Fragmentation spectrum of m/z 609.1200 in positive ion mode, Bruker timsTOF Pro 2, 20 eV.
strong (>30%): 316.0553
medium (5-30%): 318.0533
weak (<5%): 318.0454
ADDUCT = [2M+Na]+
NEUTRAL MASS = 293.0657
FORMULA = C13H15N3OS2
